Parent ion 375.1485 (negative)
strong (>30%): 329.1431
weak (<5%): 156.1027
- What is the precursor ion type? [M+HCOO]-
- Anyone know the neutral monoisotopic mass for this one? 330.1503
- Predicted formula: C14H20F2N4O3
- Label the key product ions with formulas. 329.1431 C14H19F2N4O3-
- Give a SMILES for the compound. Cn1ncc(NC(=O)N2CCOC(C3CCCO3)C2)c1C(F)F
- Instrument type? Orbitrap ID-X
- Collision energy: 20% (normalized)
